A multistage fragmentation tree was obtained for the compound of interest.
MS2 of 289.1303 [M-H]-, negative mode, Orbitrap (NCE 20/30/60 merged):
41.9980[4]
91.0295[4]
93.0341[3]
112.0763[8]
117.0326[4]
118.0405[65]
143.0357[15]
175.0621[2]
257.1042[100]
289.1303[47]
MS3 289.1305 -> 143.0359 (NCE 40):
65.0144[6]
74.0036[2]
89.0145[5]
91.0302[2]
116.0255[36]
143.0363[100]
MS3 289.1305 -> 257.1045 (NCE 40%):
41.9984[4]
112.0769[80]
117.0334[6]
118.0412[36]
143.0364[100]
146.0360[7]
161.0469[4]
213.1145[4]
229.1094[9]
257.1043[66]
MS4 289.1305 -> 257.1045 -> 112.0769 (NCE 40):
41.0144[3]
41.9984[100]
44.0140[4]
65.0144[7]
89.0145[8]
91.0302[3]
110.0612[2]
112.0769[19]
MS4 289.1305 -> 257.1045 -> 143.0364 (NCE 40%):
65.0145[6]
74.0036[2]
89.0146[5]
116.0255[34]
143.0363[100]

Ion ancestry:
C14H17N4O3- -(C7H14O3)-> C7H3N4-
C14H17N4O3- -(CH4O)-> C13H13N4O2- -(C7H3N3O)-> C6H10NO-
C14H17N4O3- -(CH4O)-> C13H13N4O2- -(C6H10O2)-> C7H3N4-
What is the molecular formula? C14H18N4O3
Elucidated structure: COC(=O)C(C)(C)CCNC(=O)c1ccnc2nc[nH]c12
